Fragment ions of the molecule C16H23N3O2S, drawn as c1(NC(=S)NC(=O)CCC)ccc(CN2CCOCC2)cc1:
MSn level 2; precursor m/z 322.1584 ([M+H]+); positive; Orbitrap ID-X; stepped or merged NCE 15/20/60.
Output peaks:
(100.0753) 3,
(106.0647) 19,
(123.0258) 9,
(148.0211) 100,
(235.0900) 96,
(322.1579) 5
